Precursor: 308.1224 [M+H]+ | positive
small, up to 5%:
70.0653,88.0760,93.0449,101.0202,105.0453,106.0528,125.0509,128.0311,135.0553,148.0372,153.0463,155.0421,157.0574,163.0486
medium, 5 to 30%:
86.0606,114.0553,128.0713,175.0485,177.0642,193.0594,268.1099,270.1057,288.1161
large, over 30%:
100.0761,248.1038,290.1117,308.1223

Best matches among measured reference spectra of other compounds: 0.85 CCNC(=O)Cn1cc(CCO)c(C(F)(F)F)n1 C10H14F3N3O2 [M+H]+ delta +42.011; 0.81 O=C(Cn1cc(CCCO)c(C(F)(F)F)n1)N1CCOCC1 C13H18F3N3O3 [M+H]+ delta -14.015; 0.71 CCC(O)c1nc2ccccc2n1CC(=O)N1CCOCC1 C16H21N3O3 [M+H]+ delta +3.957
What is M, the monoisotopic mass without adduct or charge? 307.1144
Which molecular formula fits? C12H16F3N3O3
MS2 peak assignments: 290.1117 C12H15F3N3O2+, 268.1099 C12H15FN3O3+, 248.1038 C12H14N3O3+, 193.0594 C7H8F3N2O+, 177.0642 C7H8F3N2+, 175.0485 C7H6F3N2+, 128.0713 C6H10NO2+, 100.0761 C5H10NO+
Structural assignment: O=C(Cn1cc(CCO)c(C(F)(F)F)n1)N1CCOCC1
Instrument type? Bruker timsTOF Pro 2
Which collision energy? stepped 20/40/60 eV
CCS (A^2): 166.0
